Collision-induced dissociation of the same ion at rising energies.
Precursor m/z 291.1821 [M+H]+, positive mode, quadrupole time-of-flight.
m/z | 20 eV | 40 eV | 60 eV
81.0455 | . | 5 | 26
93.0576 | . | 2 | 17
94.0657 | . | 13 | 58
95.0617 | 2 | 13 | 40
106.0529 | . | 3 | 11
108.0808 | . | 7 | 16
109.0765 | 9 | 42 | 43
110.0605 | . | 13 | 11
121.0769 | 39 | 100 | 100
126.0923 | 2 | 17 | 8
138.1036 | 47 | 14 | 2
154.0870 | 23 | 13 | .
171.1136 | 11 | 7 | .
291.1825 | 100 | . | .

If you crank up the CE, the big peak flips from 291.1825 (C15H23N4O2+) to 121.0769 (C7H9N2+).
{"fragments": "171.1136 C8H15N2O2+; 154.0870 C8H12NO2+; 138.1036 C7H12N3+; 126.0923 C7H12NO+; 121.0769 C7H9N2+; 110.0605 C6H8NO+; 109.0765 C6H9N2+; 108.0808 C7H10N+", "formula": "C15H22N4O2", "smiles": "CCC1CC(C(=O)N2CCCc3n[nH]cc3C2)CC(=O)N1", "name": "6-ethyl-4-{2H,4H,5H,6H,7H,8H-pyrazolo[4,3-c]azepine-5-carbonyl}piperidin-2-one"}
